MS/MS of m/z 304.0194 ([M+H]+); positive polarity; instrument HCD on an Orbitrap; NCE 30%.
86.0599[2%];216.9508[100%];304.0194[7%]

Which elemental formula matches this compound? C11H14INO. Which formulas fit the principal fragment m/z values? 216.9508 C7H6I+. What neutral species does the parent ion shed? C4H9NO (morpholine) to 216.9508. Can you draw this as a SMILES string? Ic1ccc(CN2CCOCC2)cc1. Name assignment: 4-(4-Iodobenzyl)morpholine.
